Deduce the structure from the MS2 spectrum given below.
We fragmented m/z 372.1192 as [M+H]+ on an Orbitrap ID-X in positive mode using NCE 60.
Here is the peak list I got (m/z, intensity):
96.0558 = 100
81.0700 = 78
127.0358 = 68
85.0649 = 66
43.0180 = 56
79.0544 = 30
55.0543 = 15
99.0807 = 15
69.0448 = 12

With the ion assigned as [M+H]+, the free molecule has mass 372.1192 - 1.0073 = 371.1119.
Mass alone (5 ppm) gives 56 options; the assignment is C16H19F2N3O3S, error +1.1 ppm, RDBE 8.
Main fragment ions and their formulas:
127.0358 C7H5F2+, loss of C9H15N3O3S
96.0558 C4H6N3+, loss of C12H14F2O3S
85.0649 C5H9O+, loss of C11H11F2N3O2S
81.0700 C6H9+, loss of C10H11F2N3O3S
79.0544 C6H7+, loss of C10H13F2N3O3S
55.0543 C4H7+, loss of C12H13F2N3O3S
43.0180 C2H3O+, loss of C14H17F2N3O2S
Fragment-to-structure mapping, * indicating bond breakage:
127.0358 *Cc1cc(F)ccc1F
96.0558 *Cn1cc(N*)cn1
85.0649 *C1CCCCO1
55.0543 *CCCC*
The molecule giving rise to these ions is O=S(=O)(Cc1cc(F)ccc1F)Nc1cnn(CC2CCCCO2)c1 (C16H19F2N3O3S).
A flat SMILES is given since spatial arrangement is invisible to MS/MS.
